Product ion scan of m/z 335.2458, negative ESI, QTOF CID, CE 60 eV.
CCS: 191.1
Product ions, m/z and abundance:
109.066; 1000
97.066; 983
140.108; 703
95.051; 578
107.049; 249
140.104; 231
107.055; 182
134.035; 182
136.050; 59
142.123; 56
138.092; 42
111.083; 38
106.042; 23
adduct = [M-H]-
neutral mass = 336.2525
formula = C18H32N4O2
rdbe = 5
smiles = CCc1c(NC(=O)N(C)CC2CCCCC2O)cnn1CC(C)C
